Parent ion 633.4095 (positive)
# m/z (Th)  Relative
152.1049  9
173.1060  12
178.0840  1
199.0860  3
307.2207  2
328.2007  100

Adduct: [2M+Na]+
Formula: C17H27N3O2
Fragments: 328.2007 C17H27N3NaO2+; 199.0860 C12H11N2O+; 173.1060 C9H14N2Na+; 152.1049 C7H15NNaO+
Smiles: CC(C)C(NC(=O)NC1CCCCC1CO)c1ccccn1
Instrument: Bruker timsTOF Pro 2
Collision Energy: stepped 20/40/60 eV
Ccs: 258.1
